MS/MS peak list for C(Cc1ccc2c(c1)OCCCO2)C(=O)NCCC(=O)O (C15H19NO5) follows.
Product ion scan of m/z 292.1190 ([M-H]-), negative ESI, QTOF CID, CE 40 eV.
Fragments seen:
159.0813 999, 220.0973 825, 88.0394 576, 177.0921 437, 179.0585 301, 135.0445 226, 203.0719 163, 175.0762 140, 121.0285 116, 147.0815 75, 119.0492 59, 162.0308 54, 134.0371 37, 173.0609 35, 133.0650 28, 202.0873 22
Collision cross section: 162.5
